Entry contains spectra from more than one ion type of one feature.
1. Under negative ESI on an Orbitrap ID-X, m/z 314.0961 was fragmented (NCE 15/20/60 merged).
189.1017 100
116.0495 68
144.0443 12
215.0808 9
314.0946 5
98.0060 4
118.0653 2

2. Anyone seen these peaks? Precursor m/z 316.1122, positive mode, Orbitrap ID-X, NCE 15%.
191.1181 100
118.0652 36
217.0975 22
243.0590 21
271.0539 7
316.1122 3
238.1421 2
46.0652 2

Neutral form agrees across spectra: 315.1034 from 314.0961 as [M-H]-; 315.1049 from 316.1122 as [M+H]+.
Question: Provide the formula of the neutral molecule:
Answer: C16H17N3O2S
Question: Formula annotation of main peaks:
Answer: from the [M-H]- precursor, 215.0808 C12H11N2O2-; 189.1017 C11H13N2O-; 144.0443 C9H6NO-; 116.0495 C8H6N-; 98.0060 C4H4NS-
Question: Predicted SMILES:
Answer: CCNC(=O)C1Cc2ccccc2N1C(=O)Nc1cccs1
